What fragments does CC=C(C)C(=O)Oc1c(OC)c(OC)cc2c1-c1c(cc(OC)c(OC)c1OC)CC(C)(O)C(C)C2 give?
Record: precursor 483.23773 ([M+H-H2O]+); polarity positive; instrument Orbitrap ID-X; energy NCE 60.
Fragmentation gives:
<mz>83.04877 55.05397</mz>
<int>0.37 1.00</int>
